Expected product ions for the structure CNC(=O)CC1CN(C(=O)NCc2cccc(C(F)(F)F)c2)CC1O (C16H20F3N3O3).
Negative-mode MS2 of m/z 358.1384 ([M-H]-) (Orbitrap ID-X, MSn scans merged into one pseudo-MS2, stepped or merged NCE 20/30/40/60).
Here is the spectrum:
58.0297 ... 5 [C2H4NO-], 66.0348 ... 3 [C4H4N-], 72.0454 ... 17 [C3H6NO-], 80.0504 ... 7 [C5H6N-], 82.0661 ... 11 [C5H8N-], 98.0612 ... 3 [C5H8NO-], 100.0768 ... 3 [C5H10NO-], 127.0877 ... 7 [C6H11N2O-], 137.0720 ... 5 [C7H9N2O-], 139.0876 ... 37 [C7H11N2O-], 155.0825 ... 9 [C7H11N2O2-], 157.0978 ... 100 [C7H13N2O2-], 358.1363 ... 4
